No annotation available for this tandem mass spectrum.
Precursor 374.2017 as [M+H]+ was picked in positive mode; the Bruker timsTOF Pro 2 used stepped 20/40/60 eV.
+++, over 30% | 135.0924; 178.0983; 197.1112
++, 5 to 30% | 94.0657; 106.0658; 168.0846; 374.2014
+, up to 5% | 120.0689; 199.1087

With [M+H]+ as the ion type, we get M = 374.2017 - 1.0073 = 373.1944.
There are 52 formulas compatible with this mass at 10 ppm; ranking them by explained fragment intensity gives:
C14H22F3N9 -1.6 ppm, 100%
C19H27N5OS +2.1 ppm, 100%
C15H27N5O6 -4.6 ppm, 100%
C16H25F2N5O3 +5.0 ppm, 100%
Coverage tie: C19H27N5OS and C14H22F3N9. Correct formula C19H27N5OS, mass error +2.1 ppm, RDBE 9.
Top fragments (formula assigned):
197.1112 C10H17N2S+, loss of C9H11N3O
178.0983 C9H12N3O+, loss of C10H16N2S
168.0846 C9H14NS+, loss of C10H14N4O
135.0924 C8H11N2+, loss of C11H17N3OS
120.0689 C7H8N2+, loss of C12H20N3OS
106.0658 C7H8N+, loss of C12H20N4OS
94.0657 C6H8N+, loss of C13H20N4OS
Annotation: CCc1csc(C2CCCN(C(=O)NCc3cccc(N(C)C)n3)C2)n1, C19H27N5OS
